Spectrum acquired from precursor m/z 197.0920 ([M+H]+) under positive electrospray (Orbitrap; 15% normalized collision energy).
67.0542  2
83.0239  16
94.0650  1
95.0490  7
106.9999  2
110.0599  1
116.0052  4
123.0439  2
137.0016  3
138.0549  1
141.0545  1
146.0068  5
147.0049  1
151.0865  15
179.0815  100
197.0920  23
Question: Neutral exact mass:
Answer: 196.0848
Question: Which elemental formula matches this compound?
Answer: C9H12N2O3
Question: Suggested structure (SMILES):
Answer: Cc1noc(C2C(C(=O)O)C2(C)C)n1
